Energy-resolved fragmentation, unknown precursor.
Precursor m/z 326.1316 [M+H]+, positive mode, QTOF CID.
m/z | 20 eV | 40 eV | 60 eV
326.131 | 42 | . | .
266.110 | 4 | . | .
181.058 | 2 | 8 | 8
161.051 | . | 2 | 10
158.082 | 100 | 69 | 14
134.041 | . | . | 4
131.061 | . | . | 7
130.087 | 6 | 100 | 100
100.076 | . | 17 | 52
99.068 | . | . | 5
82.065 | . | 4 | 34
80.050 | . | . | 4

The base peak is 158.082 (C7H12NO3+) when the collision energy is low and 130.087 (C6H12NO2+) when it is high.
FRAGMENTS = 158.082 C7H12NO3+, 130.087 C6H12NO2+, 100.076 C5H10NO+, 82.065 C5H8N+
FORMULA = C15H17F2N3O3
SMILES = COC(=O)C1CC(O)CN1Cc1nc2ccccc2n1C(F)F
